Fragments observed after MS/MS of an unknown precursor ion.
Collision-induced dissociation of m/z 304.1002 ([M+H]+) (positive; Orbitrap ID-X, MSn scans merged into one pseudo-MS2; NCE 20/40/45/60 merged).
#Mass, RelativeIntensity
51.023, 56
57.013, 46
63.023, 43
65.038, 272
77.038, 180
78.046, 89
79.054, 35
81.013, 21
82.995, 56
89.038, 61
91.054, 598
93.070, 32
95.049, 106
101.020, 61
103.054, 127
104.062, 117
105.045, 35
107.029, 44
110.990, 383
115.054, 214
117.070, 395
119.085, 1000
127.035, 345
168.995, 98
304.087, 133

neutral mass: 303.0929
formula: C16H17NO3S
smiles: Cc1ccc(C(C)NC(=O)COC(=O)c2cccs2)cc1
